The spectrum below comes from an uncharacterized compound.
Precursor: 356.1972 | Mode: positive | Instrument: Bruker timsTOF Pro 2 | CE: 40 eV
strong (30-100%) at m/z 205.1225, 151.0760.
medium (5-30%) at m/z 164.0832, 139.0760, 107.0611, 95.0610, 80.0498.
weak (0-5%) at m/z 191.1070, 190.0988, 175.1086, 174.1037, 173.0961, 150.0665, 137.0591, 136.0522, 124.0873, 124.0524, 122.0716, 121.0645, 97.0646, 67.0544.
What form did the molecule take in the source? [M+H]+
What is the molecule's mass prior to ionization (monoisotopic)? 355.1896
Looking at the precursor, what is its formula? C20H26N3O3+
Peak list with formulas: 205.1225 C13H17O2+, 164.0832 C8H10N3O+, 151.0760 C9H11O2+, 107.0611 C6H7N2+, 80.0498 C5H6N+
Which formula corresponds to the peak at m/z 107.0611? C6H7N2+
Single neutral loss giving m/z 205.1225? C7H9N3O
Predicted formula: C20H25N3O3
Index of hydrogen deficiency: 10
Which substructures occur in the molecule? amide; methoxy; benzene ring; pyrazole
Name: 5-[1-(3,4-dimethoxyphenyl)cyclopentanecarbonyl]-1H,4H,5H,6H,7H-pyrazolo[4,3-c]pyridine
Proposed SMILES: COc1ccc(C2(C(=O)N3CCc4[nH]ncc4C3)CCCC2)cc1OC
